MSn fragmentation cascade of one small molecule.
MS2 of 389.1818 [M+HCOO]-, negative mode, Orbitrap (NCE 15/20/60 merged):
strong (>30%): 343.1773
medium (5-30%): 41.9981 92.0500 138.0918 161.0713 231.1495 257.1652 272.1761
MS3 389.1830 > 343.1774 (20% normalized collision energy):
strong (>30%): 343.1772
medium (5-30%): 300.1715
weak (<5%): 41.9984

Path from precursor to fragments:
C19H25N4O5- -(CH2O2)-> C18H23N4O3-
{"formula": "C18H24N4O3", "smiles": "CC1(c2cccc(NC(=O)CCC3CCNCC3)c2)NC(=O)NC1=O"}
